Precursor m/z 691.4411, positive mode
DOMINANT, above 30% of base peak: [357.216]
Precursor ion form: [2M+Na]+. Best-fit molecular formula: C19H30N2O3. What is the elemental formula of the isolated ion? C38H60N4NaO6+. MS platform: Bruker timsTOF Pro 2. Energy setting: 20 eV. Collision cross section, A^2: 262.8.
